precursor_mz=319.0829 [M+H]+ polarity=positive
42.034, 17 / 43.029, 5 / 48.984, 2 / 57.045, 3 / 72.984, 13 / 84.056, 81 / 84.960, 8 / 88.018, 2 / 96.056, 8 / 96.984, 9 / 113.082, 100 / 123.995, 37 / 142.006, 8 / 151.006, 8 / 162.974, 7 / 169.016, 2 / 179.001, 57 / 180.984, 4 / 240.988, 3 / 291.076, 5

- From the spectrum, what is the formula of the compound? C12H11ClN8O
- Formula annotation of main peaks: 123.995 C6H3ClN+, 113.082 C4H9N4+, 84.056 C3H6N3+
- Which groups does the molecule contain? amide, benzene ring, aryl chloride
- Compound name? 2-chloro-N-[(4-methyl-4H-1,2,4-triazol-3-yl)methyl]-4-(1H-1,2,3,4-tetrazol-1-yl)benzamide
- Can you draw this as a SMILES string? Cn1cnnc1CNC(=O)c1ccc(-n2cnnn2)cc1Cl
- Instrument: Orbitrap ID-X, MSn scans merged into one pseudo-MS2
- CE: stepped or merged NCE 15/20/40/60
